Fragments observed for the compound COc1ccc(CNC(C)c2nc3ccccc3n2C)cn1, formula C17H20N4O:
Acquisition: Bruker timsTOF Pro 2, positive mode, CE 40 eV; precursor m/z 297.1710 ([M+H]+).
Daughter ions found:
{"mz": 159.0921, "i": 0.76}
{"mz": 133.0766, "i": 1.00}
{"mz": 131.0613, "i": 0.04}
{"mz": 122.0604, "i": 0.65}
{"mz": 119.0605, "i": 0.03}
{"mz": 118.0533, "i": 0.02}
{"mz": 94.0654, "i": 0.07}
{"mz": 92.0497, "i": 0.11}
